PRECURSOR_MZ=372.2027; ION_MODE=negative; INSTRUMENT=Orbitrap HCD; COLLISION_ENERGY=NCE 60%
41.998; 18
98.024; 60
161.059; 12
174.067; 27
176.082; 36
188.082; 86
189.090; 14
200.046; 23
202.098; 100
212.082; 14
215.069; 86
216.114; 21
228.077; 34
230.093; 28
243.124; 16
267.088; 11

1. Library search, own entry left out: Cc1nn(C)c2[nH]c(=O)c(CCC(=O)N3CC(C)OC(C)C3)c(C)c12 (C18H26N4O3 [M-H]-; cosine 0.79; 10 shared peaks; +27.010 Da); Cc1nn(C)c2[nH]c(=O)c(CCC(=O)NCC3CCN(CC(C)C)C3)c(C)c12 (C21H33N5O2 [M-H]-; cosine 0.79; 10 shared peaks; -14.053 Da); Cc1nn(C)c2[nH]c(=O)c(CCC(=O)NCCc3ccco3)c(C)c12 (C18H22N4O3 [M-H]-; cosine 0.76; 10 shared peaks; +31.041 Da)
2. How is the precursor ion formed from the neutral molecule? [M-H]-
3. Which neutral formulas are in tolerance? C14H27F4N5O2 (-0.3 ppm), C19H35NO2S2 (-2.5 ppm), C12H32N5O6P (+2.6 ppm), C19H27N5O3 (-3.8 ppm), C10H29FN9O3P (-4.1 ppm); 24 CHNOPSFCl formulas within 5 ppm
4. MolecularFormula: C19H27N5O3
5. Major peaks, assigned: 215.069 C11H9N3O2-; 202.098 C11H12N3O-; 188.082 C10H10N3O-; 176.082 C9H10N3O-; 98.024 C4H4NO2-
6. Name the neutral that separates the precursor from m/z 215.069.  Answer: C8H17N2O
7. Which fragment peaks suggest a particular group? 41.998 = cyanate
8. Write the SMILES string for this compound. Cc1nn(C)c2[nH]c(=O)c(CCC(=O)NCC(=O)N3CCCCC3)c(C)c12
